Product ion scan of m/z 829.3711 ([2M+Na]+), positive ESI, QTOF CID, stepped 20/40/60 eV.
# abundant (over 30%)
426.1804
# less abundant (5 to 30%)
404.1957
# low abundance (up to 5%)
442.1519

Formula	C21H26FN3O4
Rdbe	10
